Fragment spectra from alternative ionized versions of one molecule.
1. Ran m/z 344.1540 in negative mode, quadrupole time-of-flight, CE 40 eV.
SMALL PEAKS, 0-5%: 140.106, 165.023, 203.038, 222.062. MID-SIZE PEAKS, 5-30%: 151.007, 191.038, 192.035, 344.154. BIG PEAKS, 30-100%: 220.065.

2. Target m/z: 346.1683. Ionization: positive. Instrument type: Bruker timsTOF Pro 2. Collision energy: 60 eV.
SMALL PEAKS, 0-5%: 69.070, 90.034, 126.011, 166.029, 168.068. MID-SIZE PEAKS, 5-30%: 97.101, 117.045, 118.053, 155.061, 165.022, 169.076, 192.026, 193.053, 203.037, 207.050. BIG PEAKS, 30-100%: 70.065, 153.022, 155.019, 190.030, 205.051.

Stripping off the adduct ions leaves 345.1613 from 344.1540 as [M-H]-; 345.1610 from 346.1683 as [M+H]+.
Q: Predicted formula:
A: C19H24ClN3O
Q: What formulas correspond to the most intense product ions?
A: from the [M+H]+ precursor, 205.051 C11H10ClN2+; 169.076 C11H9N2+; 153.022 C7H6ClN2+; 97.101 C7H13+; 70.065 C4H8N+
Q: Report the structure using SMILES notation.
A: c1cc2[nH]c(C3CCCN3C(=O)C3CCCC(C)C3)nc2cc1Cl
